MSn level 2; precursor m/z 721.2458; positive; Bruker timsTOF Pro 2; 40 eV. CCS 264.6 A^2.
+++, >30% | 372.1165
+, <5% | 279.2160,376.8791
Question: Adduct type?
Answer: [2M+Na]+
Question: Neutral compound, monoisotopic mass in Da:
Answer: 349.1272
Question: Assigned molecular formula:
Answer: C14H21F2N3O3S
Question: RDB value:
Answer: 5
